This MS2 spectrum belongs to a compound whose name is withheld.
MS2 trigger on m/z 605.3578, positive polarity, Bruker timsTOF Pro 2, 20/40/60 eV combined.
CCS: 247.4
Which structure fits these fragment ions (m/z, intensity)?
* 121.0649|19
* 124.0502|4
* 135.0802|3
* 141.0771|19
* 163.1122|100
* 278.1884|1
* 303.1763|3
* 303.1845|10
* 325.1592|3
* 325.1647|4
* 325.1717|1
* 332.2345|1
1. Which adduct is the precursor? [2M+H]+
2. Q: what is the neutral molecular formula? C16H22N4O2
3. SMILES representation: COc1ccc(C(NC(=O)Nc2ccn(C)n2)C(C)C)cc1
